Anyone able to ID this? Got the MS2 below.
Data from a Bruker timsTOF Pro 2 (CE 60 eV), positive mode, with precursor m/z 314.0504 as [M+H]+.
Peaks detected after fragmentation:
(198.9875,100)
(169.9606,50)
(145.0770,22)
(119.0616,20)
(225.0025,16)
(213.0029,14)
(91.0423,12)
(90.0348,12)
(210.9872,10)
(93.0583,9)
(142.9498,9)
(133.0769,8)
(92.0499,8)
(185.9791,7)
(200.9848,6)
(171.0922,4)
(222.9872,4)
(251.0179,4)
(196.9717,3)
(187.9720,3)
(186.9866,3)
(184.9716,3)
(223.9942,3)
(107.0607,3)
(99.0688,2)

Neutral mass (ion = [M+H]+): 314.0504 - 1.0073 = 313.0431 Da.
The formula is C12H16BrN3O2 (+1.7 ppm, RDBE 6).
The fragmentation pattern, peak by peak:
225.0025 C9H10BrN2+, loss of C3H7NO2
213.0029 C8H10BrN2+, loss of C4H7NO2
210.9872 C8H8BrN2+, loss of C4H9NO2
198.9875 C7H8BrN2+, loss of C5H9NO2
169.9606 C6H5BrN+, loss of C6H12N2O2
145.0770 C9H9N2+, loss of C3H8BrNO2
119.0616 C7H7N2+, loss of C5H10BrNO2
91.0423 C6H5N+, loss of C6H12BrN2O2
90.0348 C6H4N+, loss of C6H13BrN2O2
Formula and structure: C12H16BrN3O2; Cc1cnc(N2CCCC(O)(C(N)=O)C2)c(Br)c1
